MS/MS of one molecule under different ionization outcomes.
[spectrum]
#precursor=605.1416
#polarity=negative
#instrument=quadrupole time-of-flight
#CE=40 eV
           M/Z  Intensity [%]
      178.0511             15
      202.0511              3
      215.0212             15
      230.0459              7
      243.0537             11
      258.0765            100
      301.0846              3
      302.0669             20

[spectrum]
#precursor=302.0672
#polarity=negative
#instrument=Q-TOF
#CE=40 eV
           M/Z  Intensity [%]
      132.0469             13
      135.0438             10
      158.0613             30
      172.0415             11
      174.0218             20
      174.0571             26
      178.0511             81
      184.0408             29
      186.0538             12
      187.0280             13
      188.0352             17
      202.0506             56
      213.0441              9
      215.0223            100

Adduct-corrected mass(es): 303.0744 from 605.1416 as [2M-H]-, 303.0745 from 302.0672 as [M-H]-.
Provide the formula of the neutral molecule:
C15H13NO6
Product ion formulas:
from the [2M-H]- precursor, 302.0669 C15H12NO6-, 258.0765 C14H12NO4-, 230.0459 C12H8NO4-, 202.0511 C11H8NO3-, 178.0511 C9H8NO3-
What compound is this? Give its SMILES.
O=C(NCc1ccc(C(=O)O)o1)c1ccc2c(c1)OCCO2
